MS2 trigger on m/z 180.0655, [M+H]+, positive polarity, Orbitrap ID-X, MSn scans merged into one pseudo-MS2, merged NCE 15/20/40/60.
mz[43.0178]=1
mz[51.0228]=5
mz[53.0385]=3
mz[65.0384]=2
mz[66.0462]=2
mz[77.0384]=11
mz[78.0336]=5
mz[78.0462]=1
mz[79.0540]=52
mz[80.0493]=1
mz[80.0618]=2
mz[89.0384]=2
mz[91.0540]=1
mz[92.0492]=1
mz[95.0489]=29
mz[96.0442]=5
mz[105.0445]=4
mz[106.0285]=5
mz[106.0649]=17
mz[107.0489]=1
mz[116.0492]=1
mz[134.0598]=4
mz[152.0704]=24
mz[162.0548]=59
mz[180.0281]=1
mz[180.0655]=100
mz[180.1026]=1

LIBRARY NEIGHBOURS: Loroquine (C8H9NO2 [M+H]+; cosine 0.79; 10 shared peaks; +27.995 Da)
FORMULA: C9H9NO3
SMILES: O=C(O)c1cc2c([nH]c1=O)CCC2
